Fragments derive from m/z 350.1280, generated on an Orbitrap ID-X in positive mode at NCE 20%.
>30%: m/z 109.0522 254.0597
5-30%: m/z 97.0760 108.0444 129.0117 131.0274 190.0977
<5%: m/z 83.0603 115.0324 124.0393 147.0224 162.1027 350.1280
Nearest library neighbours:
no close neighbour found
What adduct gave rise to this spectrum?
[M+H]+
Neutral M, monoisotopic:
349.1209
Possible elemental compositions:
C13H21F2N5S2 (+0.2 ppm), C15H19N5O3S (-0.4 ppm), C10H22F2N3O6P (-2.0 ppm); 39 CHNOPSFCl formulas within 5 ppm
Which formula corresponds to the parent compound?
C15H19N5O3S
Top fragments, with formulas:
254.0597 C10H12N3O3S+, 109.0522 C6H7NO+, 97.0760 C5H9N2+
Compound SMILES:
Cc1cc(C)n(C(CNS(=O)(=O)c2cn(C)cn2)c2ccco2)n1
